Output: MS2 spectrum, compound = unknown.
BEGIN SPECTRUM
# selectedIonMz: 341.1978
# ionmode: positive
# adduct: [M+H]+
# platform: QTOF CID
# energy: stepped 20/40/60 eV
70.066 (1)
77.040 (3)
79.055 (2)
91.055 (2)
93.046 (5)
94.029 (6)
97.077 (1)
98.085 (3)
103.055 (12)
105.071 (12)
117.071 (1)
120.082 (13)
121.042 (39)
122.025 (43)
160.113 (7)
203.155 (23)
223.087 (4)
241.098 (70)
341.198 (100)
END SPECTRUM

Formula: C19H24N4O2
Groups: amide, phenol, tertiary amine, benzene ring, pyridine, piperazine
Smiles: CN1CCN(CC(NC(=O)c2cccnc2O)c2ccccc2)CC1
Name: 2-hydroxy-N-[2-(4-methylpiperazin-1-yl)-1-phenylethyl]pyridine-3-carboxamide
